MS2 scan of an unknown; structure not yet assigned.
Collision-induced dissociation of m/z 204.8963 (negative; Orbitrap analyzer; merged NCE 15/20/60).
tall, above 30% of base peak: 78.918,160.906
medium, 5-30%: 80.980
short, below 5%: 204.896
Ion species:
[M-H]-
State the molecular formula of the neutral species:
C5H3BrO2S
Can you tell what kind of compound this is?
Organoheterocyclic compounds > Thiophenes > Thiophene carboxylic acids and derivatives
What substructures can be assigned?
carboxylic acid; thiophene; aryl bromide
Proposed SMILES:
c1cc(Br)sc1C(=O)O
